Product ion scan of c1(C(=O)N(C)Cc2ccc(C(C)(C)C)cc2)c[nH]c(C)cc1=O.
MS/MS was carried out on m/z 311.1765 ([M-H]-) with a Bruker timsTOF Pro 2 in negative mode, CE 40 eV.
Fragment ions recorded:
107.0378 | 1000 <C6H5NO->; 278.1424 | 542 <C18H18N2O->; 311.1753 | 397 <C19H23N2O2->; 135.0325 | 223 <C7H5NO2->; 295.1436 | 219 <C18H19N2O2->; 108.0454 | 155 <C6H6NO->; 293.1653 | 130 <C19H21N2O->; 263.1182 | 74 <C17H15N2O->
